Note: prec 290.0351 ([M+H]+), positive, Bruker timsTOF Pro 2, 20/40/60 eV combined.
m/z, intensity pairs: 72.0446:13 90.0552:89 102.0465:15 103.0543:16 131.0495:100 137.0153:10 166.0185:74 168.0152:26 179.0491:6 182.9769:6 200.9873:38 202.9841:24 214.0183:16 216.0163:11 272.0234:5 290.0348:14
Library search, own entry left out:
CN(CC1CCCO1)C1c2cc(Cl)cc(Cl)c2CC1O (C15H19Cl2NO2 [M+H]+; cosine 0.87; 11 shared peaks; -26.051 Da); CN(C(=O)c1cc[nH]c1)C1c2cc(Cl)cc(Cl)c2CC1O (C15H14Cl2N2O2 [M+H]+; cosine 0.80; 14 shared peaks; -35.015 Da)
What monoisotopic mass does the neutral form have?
289.0272
Empirical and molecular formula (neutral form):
C12H13Cl2NO3
Annotate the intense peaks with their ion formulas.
214.0183 C10H10Cl2N+, 200.9873 C9H7Cl2O+, 131.0495 C9H7O+, 90.0552 C3H8NO2+, 72.0446 C3H6NO+
SMILES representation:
CN(C(=O)CO)C1c2cc(Cl)cc(Cl)c2CC1O
